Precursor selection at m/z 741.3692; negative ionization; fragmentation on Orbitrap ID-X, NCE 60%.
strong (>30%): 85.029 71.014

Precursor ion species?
[M+HCOO]-
Neutral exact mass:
696.3721
Formula:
C36H56O13
Annotated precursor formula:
C37H57O15-
Exercise: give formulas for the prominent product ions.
85.029 C4H5O2-; 71.014 C3H3O2-
What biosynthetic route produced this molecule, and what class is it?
Terpenoids; Steroids; Cardenolides
Can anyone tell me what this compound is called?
Periplocin
Enter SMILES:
COC1CC(OC2CCC3(C)C4CCC5(C)C(C6=CC(=O)OC6)CCC5(O)C4CCC3(O)C2)OC(C)C1OC1OC(CO)C(O)C(O)C1O
